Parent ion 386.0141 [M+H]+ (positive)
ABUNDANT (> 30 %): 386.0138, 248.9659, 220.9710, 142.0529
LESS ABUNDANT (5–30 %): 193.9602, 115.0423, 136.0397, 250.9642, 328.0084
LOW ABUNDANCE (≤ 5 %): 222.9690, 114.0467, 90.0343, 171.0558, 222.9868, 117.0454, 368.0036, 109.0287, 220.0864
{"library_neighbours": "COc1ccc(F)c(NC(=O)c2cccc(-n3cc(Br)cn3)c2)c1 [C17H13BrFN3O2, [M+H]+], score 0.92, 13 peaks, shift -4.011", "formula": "C17H12BrN3O3", "fragments": "248.9659 C10H6BrN2O+; 220.9710 C9H6BrN2+; 142.0529 C9H6N2+", "groups": "amide, benzene ring, pyrazole, aryl bromide", "smiles": "O=C(Nc1ccc2c(c1)OCO2)c1cccc(-n2cc(Br)cn2)c1", "instrument": "Bruker timsTOF Pro 2", "collision_energy": "stepped 20/40/60 eV", "ccs": "187.7"}
